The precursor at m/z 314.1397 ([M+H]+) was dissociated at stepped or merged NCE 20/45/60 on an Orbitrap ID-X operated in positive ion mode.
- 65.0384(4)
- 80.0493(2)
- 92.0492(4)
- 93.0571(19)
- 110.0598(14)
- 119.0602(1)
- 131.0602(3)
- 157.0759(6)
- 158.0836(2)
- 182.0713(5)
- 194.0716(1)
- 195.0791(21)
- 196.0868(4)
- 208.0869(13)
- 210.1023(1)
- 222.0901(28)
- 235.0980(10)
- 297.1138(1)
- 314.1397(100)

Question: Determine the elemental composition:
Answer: C19H15N5
Question: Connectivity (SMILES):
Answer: Cc1cc(NCc2ccccn2)n2c(nc3ccccc32)c1C#N
